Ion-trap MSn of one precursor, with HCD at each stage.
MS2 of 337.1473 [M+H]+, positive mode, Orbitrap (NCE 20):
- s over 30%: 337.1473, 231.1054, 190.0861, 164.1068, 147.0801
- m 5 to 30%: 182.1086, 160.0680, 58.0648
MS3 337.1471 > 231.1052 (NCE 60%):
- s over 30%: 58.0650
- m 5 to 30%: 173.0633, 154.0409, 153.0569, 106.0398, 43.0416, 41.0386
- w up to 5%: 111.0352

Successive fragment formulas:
C16H19F2N4O2+ -(C7H6O)-> C9H13F2N4O+
{"formula": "C16H18F2N4O2", "smiles": "CC1COc2ccccc2CN1C(=O)Nc1ccn(CC(F)F)n1"}
